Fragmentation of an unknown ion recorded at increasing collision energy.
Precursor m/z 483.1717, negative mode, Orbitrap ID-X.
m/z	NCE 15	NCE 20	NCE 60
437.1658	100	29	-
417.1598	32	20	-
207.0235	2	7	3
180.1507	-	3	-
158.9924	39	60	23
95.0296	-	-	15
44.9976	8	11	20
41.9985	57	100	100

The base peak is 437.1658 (C20H26FN4O4S-) when the collision energy is low and 41.9985 (CNO-) when it is high.
Adduct	[M+HCOO]-
Fragments	437.1658 C20H26FN4O4S-, 417.1598 C20H25N4O4S-, 158.9924 C6H4FO2S-, 95.0296 C6H4F-, 41.9985 CNO-
Formula	C20H27FN4O4S
Smiles	CC1CCCN(CCCNC(=O)c2nc(CCS(=O)(=O)c3ccc(F)cc3)no2)C1
Name	3-[2-(4-FLUOROBENZENESULFONYL)ETHYL]-N-[3-(3-METHYLPIPERIDIN-1-YL)PROPYL]-1,2,4-OXADIAZOLE-5-CARBOXAMIDE
